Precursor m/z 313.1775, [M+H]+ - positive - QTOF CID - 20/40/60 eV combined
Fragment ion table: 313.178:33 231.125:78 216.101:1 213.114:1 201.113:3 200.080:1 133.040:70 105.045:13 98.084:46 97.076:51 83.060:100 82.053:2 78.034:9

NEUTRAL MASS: 312.1699
PRECURSOR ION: C16H21N6O+
FRAGMENTS: 231.125 C12H15N4O+; 133.040 C7H5N2O+; 98.084 C5H10N2+; 97.076 C5H9N2+; 83.060 C4H7N2+
FORMULA: C16H20N6O
RDBE: 10
GROUPS: amide, tertiary amine, nitrile, piperazine, imidazole
SMILES: CN1CCN(C(=O)c2cc(C#N)cn2C)CC1c1nccn1C
